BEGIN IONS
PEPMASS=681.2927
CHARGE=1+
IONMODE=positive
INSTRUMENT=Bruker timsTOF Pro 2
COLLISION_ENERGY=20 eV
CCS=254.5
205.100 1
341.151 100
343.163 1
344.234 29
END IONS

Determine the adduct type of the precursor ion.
[2M+H]+
Provide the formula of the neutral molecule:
C19H20N2O4
Ion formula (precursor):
C38H41N4O8+
Peak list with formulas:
341.151 C19H21N2O4+
Give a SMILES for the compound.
O=C(NCc1ccc2c(c1)OCCO2)N1CCc2ccc(O)cc2C1
